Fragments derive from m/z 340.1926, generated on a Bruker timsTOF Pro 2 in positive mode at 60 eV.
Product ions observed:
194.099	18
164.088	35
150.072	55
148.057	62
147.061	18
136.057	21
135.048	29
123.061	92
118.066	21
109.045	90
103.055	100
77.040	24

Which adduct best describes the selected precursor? [M+H]+
Molecular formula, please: C18H26FNO4
Any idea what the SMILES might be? OC(COC1CCOCC1)CN1CCOC(c2ccccc2F)C1
